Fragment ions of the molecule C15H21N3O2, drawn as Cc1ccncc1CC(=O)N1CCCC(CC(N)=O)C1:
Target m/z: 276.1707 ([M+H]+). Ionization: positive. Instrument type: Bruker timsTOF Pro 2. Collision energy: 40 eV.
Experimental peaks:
[77.040, 8] <C6H5+>
[79.056, 7] <C6H7+>
[80.051, 2] <C5H6N+>
[81.071, 3] <C6H9+>
[83.050, 7] <C5H7O+>
[84.082, 5] <C5H10N+>
[98.097, 2] <C6H12N+>
[106.066, 100] <C7H8N+>
[108.081, 10] <C7H10N+>
[109.065, 5] <C7H9O+>
[120.081, 12] <C8H10N+>
[126.092, 90] <C7H12NO+>
[134.061, 79] <C8H8NO+>
[143.119, 4] <C7H15N2O+>
[152.072, 6] <C8H10NO2+>
[163.087, 10] <C9H11N2O+>
